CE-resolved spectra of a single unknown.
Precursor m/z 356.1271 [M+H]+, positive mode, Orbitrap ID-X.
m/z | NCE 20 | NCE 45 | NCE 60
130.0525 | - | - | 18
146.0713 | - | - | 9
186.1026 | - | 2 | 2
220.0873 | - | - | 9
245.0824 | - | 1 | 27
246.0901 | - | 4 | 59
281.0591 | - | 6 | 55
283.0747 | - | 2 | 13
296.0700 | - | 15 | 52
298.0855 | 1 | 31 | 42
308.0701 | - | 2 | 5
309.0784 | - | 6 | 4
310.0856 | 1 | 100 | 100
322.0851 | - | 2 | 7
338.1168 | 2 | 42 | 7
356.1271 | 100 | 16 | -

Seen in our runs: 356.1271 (C18H19ClN5O+) tops the low-energy scan, 310.0856 (C16H13ClN5+) tops the high-energy scan.
Question: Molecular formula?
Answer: C18H18ClN5O
Question: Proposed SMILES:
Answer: OCCCNc1cc(-c2ccnc(Nc3cccc(Cl)c3)n2)ccn1
